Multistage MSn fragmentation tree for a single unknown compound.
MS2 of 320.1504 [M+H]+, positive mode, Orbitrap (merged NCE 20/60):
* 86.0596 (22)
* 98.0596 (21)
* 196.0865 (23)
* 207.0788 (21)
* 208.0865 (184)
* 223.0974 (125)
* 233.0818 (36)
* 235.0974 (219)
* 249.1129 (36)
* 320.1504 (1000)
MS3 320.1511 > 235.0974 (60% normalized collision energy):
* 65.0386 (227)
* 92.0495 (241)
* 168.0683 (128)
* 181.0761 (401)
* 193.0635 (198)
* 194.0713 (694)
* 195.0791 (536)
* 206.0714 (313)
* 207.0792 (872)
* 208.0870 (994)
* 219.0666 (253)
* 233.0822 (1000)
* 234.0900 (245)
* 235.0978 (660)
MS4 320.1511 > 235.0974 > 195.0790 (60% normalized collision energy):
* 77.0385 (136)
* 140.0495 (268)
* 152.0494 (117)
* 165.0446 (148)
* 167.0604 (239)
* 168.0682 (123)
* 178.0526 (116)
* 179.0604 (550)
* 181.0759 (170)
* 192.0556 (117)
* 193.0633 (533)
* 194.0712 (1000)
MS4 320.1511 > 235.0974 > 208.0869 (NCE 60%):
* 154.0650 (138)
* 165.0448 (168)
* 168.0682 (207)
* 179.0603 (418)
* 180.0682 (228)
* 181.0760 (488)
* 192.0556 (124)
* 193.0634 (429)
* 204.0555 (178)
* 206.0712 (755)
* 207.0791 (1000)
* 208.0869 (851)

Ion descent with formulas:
C18H18N5O+ -(C4H7NO)-> C14H11N4+ -(C2H2N)-> C12H9N3+
C18H18N5O+ -(C4H7NO)-> C14H11N4+ -(CHN)-> C13H10N3+
- Give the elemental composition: C18H17N5O
- Structure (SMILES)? Cc1cc(N=CN2CCOCC2)n2c(nc3ccccc32)c1C#N
